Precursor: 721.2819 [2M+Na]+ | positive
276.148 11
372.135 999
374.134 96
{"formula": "C17H23N3O3S", "instrument": "Bruker timsTOF Pro 2", "collision_energy": "40 eV", "ccs": "257.0"}
